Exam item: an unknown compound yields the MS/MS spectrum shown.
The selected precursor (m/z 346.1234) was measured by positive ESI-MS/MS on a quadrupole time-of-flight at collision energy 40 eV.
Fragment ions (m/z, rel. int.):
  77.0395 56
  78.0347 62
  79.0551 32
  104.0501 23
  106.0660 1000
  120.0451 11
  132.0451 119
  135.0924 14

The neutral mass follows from [M+H]+ as 346.1234 - 1.0073 = 345.1161 Da.
Tolerance 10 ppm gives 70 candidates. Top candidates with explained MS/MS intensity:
C12H14F3N7O2 0.0 ppm, 100%
C17H17ClFN5 +1.4 ppm, 100%
C13H19N3O8 -3.2 ppm, 100%
C17H19N3O3S +4.1 ppm, 100%
Fragment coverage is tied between C17H19N3O3S and C13H19N3O8; the assignment is C17H19N3O3S (+4.1 ppm, RDBE 10).
Top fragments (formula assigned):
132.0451 C8H6NO+, loss of C9H14N2O2S
106.0660 C7H8N+, loss of C10H12N2O3S
78.0347 C5H4N+, loss of C12H16N2O3S
77.0395 C6H5+, loss of C11H15N3O3S; phenyl
Structure: CCN(C(C)c1cccnc1)S(=O)(=O)Cc1noc2ccccc12 (C17H19N3O3S).
